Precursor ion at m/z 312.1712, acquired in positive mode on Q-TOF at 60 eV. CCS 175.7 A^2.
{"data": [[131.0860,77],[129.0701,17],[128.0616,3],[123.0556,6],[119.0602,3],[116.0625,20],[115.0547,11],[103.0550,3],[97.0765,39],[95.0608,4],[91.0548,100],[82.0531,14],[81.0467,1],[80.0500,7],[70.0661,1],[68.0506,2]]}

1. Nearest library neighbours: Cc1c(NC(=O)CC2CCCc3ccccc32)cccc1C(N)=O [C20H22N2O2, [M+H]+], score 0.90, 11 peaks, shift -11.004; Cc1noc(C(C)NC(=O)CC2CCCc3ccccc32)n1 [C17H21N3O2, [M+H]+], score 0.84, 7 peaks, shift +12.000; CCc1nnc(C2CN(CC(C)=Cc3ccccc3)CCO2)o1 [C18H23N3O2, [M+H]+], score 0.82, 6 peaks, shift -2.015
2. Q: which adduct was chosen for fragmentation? [M+H]+
3. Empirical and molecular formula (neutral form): C18H21N3O2
4. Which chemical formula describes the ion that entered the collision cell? C18H22N3O2+
5. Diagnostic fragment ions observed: 91.0548 = benzyl/tropylium
6. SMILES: Cn1cc(NC(=O)CC2CCCc3ccccc32)cc1C(N)=O
